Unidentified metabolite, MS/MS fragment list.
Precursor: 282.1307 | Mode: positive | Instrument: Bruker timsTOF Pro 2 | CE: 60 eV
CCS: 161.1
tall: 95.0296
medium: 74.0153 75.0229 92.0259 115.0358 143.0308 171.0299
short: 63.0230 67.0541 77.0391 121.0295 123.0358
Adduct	[M+H-CH3OH]+
Formula	C16H21F2NO3
Smiles	COC1(C)CCCN(C(=O)c2cccc(OC(F)F)c2)CC1
